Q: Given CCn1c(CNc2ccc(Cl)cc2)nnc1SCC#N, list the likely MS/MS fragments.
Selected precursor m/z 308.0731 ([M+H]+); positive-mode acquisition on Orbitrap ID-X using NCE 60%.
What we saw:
strong (>30%): 140.026 129.035 114.012 101.004
medium (5-30%): 98.006 141.023 169.054
